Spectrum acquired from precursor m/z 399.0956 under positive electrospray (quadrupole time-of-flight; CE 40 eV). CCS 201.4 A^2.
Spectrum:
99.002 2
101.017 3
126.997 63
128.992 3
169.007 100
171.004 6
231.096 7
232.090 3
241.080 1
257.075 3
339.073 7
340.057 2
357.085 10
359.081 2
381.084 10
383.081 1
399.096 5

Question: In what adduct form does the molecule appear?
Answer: [M+H]+
Question: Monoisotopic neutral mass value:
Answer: 398.0871
Question: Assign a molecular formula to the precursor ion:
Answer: C19H19N4O2S2+
Question: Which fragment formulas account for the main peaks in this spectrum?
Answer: 357.085 C17H17N4OS2+, 169.007 C6H5N2O2S+, 126.997 C4H3N2OS+
Question: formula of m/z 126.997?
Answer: C4H3N2OS+
Question: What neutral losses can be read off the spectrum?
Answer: C2H2O (ketene) to 357.085
Question: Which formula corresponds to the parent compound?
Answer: C19H18N4O2S2
Question: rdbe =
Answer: 13
Question: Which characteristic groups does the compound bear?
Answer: amide; benzene ring; thiazole
Question: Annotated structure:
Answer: CC(=O)Nc1nc(C(=O)Nc2nc3c(s2)CC(c2ccccc2)CC3)cs1
